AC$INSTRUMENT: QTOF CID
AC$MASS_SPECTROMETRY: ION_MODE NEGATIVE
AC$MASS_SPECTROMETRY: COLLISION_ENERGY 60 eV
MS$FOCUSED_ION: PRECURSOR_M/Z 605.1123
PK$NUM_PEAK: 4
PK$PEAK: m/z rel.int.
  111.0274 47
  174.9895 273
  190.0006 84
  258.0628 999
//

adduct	[2M-H]-
formula	C12H17NO4S2
smiles	CCc1ccc(S(=O)(=O)N2CC(C)C(C(=O)O)C2)s1
